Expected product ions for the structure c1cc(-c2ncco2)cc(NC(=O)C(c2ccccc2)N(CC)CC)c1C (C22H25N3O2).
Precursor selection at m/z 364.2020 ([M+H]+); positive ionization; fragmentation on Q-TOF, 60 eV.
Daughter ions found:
strong (>30%): 130.0657 [C9H8N+] 134.0970 [C9H12N+] 162.1286 [C11H16N+] 185.0718 [C11H9N2O+]
medium (5-30%): 77.0389 [C6H5+] 79.0544 [C6H7+] 91.0546 [C7H7+] 103.0548 [C8H7+] 106.0654 [C7H8N+] 116.0503 [C8H6N+] 156.0686 [C10H8N2+] 157.0764 [C10H9N2+] 158.0608 [C10H8NO+] 213.0669 [C12H9N2O2+] 247.0875 [C16H11N2O+] 263.1185 [C17H15N2O+]
CCS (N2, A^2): 183.9
